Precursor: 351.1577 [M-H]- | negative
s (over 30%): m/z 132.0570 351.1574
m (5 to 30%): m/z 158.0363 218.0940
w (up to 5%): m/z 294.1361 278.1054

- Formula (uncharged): C18H20N6O2
- Can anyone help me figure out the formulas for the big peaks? 218.0940 C11H12N3O2-; 158.0363 C8H4N3O-; 132.0570 C7H6N3-
- List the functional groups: amide, lactam, benzene ring, imidazole, pyrazole
- Compound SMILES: CN1C(=O)CCC(C(=O)Nc2nc3ccccc3[nH]2)C1c1ccnn1C
- Instrument: Bruker timsTOF Pro 2
- Which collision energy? stepped 20/40/60 eV
- Collision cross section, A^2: 187.4
